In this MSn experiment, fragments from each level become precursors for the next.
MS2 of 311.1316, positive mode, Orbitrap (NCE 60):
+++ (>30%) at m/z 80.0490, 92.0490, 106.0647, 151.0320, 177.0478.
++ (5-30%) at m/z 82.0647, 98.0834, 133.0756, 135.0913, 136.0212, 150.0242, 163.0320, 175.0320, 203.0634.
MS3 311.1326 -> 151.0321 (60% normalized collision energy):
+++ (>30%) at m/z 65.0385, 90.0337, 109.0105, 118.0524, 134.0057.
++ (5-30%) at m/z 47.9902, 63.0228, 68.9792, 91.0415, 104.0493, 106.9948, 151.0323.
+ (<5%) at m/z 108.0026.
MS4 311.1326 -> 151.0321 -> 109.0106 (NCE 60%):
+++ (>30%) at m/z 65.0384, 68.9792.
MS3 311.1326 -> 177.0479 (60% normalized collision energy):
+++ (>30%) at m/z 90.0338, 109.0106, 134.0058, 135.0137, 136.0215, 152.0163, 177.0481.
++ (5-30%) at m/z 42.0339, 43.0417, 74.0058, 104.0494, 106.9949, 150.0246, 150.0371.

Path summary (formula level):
C17H19N4S+ -(C10H12N2)-> C7H7N2S+ -(CH2N2)-> C6H5S+
C17H19N4S+ -(C8H10N2)-> C9H9N2S+
Adduct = [M+H]+
Formula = C17H18N4S
Name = 3-{4-[(pyridin-4-yl)methyl]piperazin-1-yl}-1,2-benzothiazole
Smiles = c1ccc2c(N3CCN(Cc4ccncc4)CC3)nsc2c1
